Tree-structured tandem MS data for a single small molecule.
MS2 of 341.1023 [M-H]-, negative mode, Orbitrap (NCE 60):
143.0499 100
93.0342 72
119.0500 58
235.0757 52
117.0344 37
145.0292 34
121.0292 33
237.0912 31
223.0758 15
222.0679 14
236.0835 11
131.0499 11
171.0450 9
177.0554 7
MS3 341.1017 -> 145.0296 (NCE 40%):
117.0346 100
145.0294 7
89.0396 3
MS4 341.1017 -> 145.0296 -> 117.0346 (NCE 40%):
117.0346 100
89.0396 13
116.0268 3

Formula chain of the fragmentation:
C19H17O6- -(C10H12O4)-> C9H5O2- -(CO)-> C8H5O-
Best-fit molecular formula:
C19H18O6
Give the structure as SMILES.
C1(c2ccc(O)cc2)C(C(=O)O)C(c2ccc(O)cc2)C1C(=O)OC
